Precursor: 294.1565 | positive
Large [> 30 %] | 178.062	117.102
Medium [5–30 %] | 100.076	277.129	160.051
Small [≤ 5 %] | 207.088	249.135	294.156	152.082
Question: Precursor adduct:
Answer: [M+H]+
Question: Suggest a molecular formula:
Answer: C13H19N5O3
Question: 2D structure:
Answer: CNC(=O)c1cccc(NC(=O)NCC(C)(C)C(N)=O)n1
Question: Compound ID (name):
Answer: 6-{[(2-carbamoyl-2,2-dimethylethyl)carbamoyl]amino}-N-methylpyridine-2-carboxamide
Question: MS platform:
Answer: Bruker timsTOF Pro 2
Question: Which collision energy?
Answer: 20 eV
Question: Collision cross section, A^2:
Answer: 169.0
